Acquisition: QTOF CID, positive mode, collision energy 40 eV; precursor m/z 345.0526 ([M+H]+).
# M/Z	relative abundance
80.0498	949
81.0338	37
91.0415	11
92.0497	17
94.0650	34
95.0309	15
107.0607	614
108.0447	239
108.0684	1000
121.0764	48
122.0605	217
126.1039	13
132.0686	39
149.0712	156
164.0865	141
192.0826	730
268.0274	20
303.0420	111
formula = C14H11F3N2O3S
smiles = c1cc(S(=O)(=O)Nc2cccc(NC(C)=O)c2)c(F)c(F)c1F
name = N-[3-(2,3,4-trifluorobenzenesulfonamido)phenyl]acetamide
